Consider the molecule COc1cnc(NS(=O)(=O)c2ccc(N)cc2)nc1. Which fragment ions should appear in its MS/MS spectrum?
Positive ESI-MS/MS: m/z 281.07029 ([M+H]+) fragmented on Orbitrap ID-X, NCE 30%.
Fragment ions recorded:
# m/z, Relative, label
156.01111, 1.00, C6H6NO2S+
108.04427, 0.59, 
126.06606, 0.51, C5H8N3O+
92.04938, 0.41, C6H6N+
215.09245, 0.32, 
206.02284, 0.15, 
281.06998, 0.08, C11H13N4O3S+
93.05720, 0.07, C6H7N+
